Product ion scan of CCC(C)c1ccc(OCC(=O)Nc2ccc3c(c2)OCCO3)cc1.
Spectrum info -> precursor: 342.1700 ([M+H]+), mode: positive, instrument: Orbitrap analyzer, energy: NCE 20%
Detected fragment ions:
30-100%	164.070 [C9H10NO2+], 286.107 [C16H16NO4+], 342.169 [C20H24NO4+]
5-30%	152.071 [C8H10NO2+], 163.112 [C11H15O+], 192.065 [C10H10NO3+], 193.073 [C10H11NO3+]
0-5%	107.049 [C7H7O+]
